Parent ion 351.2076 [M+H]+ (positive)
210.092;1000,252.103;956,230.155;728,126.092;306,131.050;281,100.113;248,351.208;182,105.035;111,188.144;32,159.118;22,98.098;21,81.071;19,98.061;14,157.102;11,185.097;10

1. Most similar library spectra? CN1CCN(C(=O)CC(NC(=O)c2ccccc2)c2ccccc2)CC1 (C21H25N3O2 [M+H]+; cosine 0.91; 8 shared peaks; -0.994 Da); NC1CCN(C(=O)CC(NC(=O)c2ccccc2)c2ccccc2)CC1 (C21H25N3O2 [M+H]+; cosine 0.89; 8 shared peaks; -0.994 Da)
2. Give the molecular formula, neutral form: C22H26N2O2
3. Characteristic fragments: 105.035 = benzoyl
4. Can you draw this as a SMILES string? O=C(NC(CC(=O)N(CC)CC(=C)C)c1ccccc1)c1ccccc1
5. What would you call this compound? N-ethyl-N-(2-methylprop-2-en-1-yl)-3-phenyl-3-(phenylformamido)propanamide
6. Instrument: Bruker timsTOF Pro 2
7. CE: 20 eV
8. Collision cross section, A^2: 189.8
